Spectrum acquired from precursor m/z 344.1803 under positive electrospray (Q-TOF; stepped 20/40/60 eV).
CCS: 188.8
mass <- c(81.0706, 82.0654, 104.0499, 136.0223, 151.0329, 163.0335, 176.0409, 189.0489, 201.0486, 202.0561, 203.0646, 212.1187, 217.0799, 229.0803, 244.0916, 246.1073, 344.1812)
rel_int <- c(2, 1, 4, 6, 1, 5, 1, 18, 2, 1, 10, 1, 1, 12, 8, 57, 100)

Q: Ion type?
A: [M+H]+
Q: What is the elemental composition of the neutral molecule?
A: C19H25N3OS
Q: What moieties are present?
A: amide; pyridine; piperidine; thiazole
Q: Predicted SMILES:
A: CC(C)CCC(=O)N1CCC(c2nc(-c3ccncc3)cs2)CC1
